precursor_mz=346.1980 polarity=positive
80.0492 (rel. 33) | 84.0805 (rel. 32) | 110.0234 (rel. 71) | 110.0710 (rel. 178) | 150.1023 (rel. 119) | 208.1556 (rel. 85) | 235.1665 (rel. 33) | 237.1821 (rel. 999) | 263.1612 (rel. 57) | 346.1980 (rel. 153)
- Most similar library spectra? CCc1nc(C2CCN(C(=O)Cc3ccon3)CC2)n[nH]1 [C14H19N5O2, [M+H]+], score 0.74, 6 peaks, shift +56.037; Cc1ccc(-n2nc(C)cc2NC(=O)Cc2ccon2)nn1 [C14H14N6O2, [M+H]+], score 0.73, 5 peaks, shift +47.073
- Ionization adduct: [M+H]+
- What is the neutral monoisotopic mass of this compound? 345.1913
- From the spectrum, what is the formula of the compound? C16H23N7O2
- Annotate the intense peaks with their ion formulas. 263.1612 C12H19N6O+, 237.1821 C11H21N6+, 235.1665 C11H19N6+, 208.1556 C10H18N5+, 110.0234 C5H4NO2+, 84.0805 C5H10N+
- Is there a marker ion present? 84.0805 = tetrahydropyridinium (piperidine type)
- Compound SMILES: Cc1oncc1C(=O)NCc1nc(N(C)C)nc(N2CCCCC2)n1
- Which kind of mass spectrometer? Orbitrap ID-X
- Energy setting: NCE 45%
